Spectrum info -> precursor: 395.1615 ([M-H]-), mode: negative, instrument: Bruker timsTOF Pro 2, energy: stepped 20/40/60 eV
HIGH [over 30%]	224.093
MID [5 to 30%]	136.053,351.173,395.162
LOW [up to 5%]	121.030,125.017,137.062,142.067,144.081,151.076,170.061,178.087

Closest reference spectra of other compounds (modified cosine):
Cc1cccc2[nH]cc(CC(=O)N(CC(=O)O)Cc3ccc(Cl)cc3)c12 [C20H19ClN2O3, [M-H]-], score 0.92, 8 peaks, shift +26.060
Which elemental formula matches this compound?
C22H24N2O5
Structure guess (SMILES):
COc1cc(CN(CC(=O)O)C(=O)Cc2c[nH]c3cccc(C)c23)cc(OC)c1
